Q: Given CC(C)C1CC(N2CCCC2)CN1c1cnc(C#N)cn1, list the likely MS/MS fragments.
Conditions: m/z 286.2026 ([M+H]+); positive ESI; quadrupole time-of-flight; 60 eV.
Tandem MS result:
mz <- c(159.067, 147.067, 145.051, 133.051, 132.056, 121.053, 120.056, 118.041, 106.041, 105.045, 104.025, 96.081, 94.066, 94.041, 93.045, 91.030, 84.081, 79.030, 77.014, 69.058)
intensity <- c(39, 345, 180, 122, 33, 74, 317, 64, 108, 35, 166, 418, 31, 66, 88, 40, 999, 27, 137, 69)
